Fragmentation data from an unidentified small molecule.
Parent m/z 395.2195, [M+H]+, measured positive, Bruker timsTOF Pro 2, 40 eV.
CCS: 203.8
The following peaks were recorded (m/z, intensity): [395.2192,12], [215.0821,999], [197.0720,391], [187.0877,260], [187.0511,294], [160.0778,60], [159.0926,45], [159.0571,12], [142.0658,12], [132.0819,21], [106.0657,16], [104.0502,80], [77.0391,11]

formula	C21H26N6O2
smiles	CCOc1cn(-c2ccccc2)nc1C(=O)N1CCC(c2n[nH]c(CC)n2)CC1
